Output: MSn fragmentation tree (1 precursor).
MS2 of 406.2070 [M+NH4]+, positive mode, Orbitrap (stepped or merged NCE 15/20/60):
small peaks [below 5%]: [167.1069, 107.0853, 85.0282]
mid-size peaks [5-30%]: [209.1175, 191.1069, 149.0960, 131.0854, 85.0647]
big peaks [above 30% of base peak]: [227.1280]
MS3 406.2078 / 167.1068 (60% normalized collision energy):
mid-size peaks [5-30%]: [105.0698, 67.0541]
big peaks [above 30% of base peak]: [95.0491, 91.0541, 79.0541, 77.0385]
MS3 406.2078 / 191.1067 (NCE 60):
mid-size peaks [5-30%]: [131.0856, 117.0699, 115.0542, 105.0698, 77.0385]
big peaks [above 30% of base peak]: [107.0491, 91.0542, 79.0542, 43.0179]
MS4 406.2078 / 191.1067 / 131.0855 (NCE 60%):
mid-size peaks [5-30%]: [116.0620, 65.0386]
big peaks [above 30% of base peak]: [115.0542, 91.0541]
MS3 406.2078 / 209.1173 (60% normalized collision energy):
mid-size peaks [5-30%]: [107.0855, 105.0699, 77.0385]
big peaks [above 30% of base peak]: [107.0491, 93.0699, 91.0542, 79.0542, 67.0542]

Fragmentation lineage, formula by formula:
C18H32NO9+, minus C8H17NO7 gives C10H15O2+
C18H32NO9+, minus C6H17NO7 gives C12H15O2+, minus C2H4O2 gives C10H11+
C18H32NO9+, minus C6H15NO6 gives C12H17O3+
Composition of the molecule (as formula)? C18H28O9
Q: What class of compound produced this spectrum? Fatty acyl glycosides
What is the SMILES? OC1C(OCCC=CCC2C(=O)CCC2CC(=O)O)OC(CO)C(O)C1O
Where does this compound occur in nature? Solanum tuberosum, Origanum vulgare, among others
